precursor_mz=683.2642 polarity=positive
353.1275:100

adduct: [2M+Na]+
formula: C18H19FN2O3
precursor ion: C36H38F2N4NaO6+
fragments: 353.1275 C18H19FN2NaO3+
instrument: Bruker timsTOF Pro 2
collision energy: 40 eV
ccs: 273.5
